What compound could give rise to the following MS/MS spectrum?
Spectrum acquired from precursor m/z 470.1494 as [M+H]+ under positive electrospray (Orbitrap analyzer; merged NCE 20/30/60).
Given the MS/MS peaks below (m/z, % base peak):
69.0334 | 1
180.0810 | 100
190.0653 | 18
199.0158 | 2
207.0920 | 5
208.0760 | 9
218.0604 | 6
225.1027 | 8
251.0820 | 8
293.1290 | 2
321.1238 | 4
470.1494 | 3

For [M+H]+ the neutral molecule weighs 470.1494 - 1.0073 = 469.1421.
146 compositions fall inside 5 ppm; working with C22H20F5N3O3 (-0.8 ppm; RDBE 12).
Which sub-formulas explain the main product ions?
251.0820 C15H11N2O2+, loss of C7H10F5NO
225.1027 C14H13N2O+, loss of C8H8F5NO2
208.0760 C14H10NO+, loss of C8H11F5N2O2
190.0653 C14H8N+, loss of C8H13F5N2O3
180.0810 C13H10N+, loss of C9H11F5N2O3
So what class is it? Benzazepines / Dibenzazepines
We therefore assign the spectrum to CC(C)(C(=O)NCC(F)(F)C(F)(F)F)C(=O)NC1C(=O)Nc2ccccc2-c2ccccc21, a compound of formula C22H20F5N3O3.
Stereoisomers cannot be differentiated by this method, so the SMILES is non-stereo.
